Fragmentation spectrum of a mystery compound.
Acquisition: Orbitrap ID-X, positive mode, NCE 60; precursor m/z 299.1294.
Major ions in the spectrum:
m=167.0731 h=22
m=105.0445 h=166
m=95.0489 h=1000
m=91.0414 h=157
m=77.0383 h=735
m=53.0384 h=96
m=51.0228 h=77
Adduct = [M]+
Precursor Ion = C19H15N4+
Fragments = 77.0383 C6H5+
Diagnostic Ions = 77.0383 = phenyl
Formula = C19H15N4+
Class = Azoles / Tetrazoles
Groups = benzene ring
Name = Triphenyltetrazolium
Smiles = c1cccc(-c2nn(-c3ccccc3)[n+](-c3ccccc3)n2)c1
